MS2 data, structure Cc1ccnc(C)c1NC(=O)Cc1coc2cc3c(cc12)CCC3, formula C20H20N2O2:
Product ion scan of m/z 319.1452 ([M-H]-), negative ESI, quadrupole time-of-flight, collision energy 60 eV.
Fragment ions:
peak 121.077 100 = C7H9N2-; peak 132.031 17 = C7H4N2O-; peak 141.070 17 = C11H9-; peak 145.076 4 = C9H9N2-; peak 147.054 2 = C8H7N2O-; peak 147.082 8; peak 169.066 46 = C12H9O-; peak 173.058 4 = C11H9O2-; peak 197.060 3 = C13H9O2-; peak 242.094 5
